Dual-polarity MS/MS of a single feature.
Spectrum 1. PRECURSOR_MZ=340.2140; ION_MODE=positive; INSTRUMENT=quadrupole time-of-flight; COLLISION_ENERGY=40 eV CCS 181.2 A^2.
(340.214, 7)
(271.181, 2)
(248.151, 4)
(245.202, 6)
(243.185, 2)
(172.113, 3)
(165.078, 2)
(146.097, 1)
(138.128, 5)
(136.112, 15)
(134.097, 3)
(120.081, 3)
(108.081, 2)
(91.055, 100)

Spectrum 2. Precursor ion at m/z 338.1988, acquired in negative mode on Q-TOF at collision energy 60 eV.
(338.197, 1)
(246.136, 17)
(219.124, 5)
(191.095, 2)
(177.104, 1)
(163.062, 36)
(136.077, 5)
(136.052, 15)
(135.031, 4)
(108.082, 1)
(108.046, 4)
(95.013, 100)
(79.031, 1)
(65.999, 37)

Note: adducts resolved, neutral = 339.2067 from 340.2140 as [M+H]+, 339.2061 from 338.1988 as [M-H]-.
Question: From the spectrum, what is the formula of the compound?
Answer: C19H25N5O
Question: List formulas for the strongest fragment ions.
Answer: from the [M+H]+ precursor, 248.151 C12H18N5O+; 245.202 C16H25N2+; 138.128 C9H16N+; 136.112 C9H14N+; 91.055 C7H7+
Question: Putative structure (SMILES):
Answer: O=C(c1c[nH]nn1)N1CCCC1C1CCN(Cc2ccccc2)CC1
